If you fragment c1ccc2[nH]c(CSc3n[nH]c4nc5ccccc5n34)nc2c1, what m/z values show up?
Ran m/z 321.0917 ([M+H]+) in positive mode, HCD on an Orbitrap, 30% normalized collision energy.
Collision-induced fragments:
(321.0918,4) C16H13N6S+
(288.1119,3)
(263.1167,5)
(191.0385,10) C8H7N4S+
(163.0325,6) C8H7N2S+
(159.0665,28) C8H7N4+
(131.0603,100) C8H7N2+
